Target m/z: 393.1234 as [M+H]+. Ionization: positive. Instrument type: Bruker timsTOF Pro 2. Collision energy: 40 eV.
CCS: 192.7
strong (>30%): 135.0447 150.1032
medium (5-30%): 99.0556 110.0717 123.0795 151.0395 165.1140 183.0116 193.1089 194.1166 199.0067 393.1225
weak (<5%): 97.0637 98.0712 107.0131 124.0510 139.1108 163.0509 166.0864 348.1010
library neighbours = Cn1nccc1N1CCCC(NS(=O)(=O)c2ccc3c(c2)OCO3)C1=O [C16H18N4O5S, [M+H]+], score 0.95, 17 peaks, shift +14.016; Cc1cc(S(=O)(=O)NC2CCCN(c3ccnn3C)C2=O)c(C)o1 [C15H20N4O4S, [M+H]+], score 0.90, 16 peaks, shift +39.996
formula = C17H20N4O5S
fragments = 193.1089 C9H13N4O+; 183.0116 C8H7O3S+; 165.1140 C8H13N4+; 150.1032 C8H12N3+; 135.0447 C8H7O2+; 124.0510 C5H6N3O+; 110.0717 C5H8N3+; 107.0131 C6H3O2+
rdbe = 10
smiles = Cn1nccc1N1CCCC(NS(=O)(=O)c2ccc3c(c2)OCCO3)C1=O
name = N-[1-(1-methyl-1H-pyrazol-5-yl)-2-oxopiperidin-3-yl]-2,3-dihydro-1,4-benzodioxine-6-sulfonamide
